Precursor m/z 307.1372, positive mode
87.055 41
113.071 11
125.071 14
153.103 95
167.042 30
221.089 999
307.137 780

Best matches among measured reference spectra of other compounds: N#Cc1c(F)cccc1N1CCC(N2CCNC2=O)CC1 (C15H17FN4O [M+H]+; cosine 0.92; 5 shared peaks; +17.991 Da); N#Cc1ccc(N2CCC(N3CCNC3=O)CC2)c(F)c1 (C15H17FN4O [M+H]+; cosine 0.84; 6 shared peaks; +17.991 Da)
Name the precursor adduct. [M+H]+
What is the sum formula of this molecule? C15H16F2N4O
What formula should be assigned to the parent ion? C15H17F2N4O+
Exercise: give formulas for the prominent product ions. 221.089 C12H11F2N2+; 167.042 C8H5F2N2+; 153.103 C8H13N2O+; 87.055 C3H7N2O+
SMILES: N#Cc1cc(F)c(N2CCC(N3CCNC3=O)CC2)c(F)c1
Proposed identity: 3,5-difluoro-4-[4-(2-oxoimidazolidin-1-yl)piperidin-1-yl]benzonitrile
Instrument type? Bruker timsTOF Pro 2
Collision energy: 20 eV
Collision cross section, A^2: 165.9
